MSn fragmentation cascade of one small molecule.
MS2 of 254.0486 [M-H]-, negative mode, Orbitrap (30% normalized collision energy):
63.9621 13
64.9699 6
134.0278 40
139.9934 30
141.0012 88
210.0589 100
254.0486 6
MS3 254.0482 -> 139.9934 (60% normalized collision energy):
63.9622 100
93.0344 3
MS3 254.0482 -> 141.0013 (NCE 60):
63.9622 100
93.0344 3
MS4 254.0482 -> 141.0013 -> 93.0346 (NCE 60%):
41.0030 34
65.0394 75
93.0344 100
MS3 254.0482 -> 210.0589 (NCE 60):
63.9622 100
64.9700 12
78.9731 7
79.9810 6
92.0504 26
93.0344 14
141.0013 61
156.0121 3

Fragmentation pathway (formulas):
C11H12NO4S- -(C5H8NO2)-> C6H4O2S-
C11H12NO4S- -(C5H7NO2)-> C6H5O2S- -(OS)-> C6H5O-
C11H12NO4S- -(CO2)-> C10H12NO2S-
1. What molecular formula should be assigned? C11H13NO4S
2. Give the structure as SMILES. O=C(O)c1ccc(S(=O)(=O)N2CCCC2)cc1
